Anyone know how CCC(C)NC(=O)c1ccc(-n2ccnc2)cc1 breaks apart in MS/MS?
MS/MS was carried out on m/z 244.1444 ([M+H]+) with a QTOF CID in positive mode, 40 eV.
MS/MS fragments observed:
strong [30-100%]:
118.0656 [C8H8N+], 144.0687 [C9H8N2+], 145.0763 [C9H9N2+], 188.0824 [C10H10N3O+]
medium [5-30%]:
91.0546, 104.0498 [C7H6N+], 117.0573 [C8H7N+], 143.0610 [C9H7N2+], 170.0719 [C10H8N3+], 171.0559 [C10H7N2O+], 242.1288, 244.1446 [C14H18N3O+]
weak [0-5%]:
116.0494 [C8H6N+], 147.0559, 200.0823 [C11H10N3O+], 201.1019
